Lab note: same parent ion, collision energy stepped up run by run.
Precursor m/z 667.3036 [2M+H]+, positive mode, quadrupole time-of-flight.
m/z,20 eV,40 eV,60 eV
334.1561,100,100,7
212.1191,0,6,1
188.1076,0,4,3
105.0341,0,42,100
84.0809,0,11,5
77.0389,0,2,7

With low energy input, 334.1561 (C20H20N3O2+) is the prominent product ion; with high energy input, 105.0341 (C7H5O+) is.
1. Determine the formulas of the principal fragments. 334.1561 C20H20N3O2+, 105.0341 C7H5O+, 84.0809 C5H10N+
2. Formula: C20H19N3O2
3. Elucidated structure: N#Cc1cccc(C(=O)NC2CCCN(C(=O)c3ccccc3)C2)c1
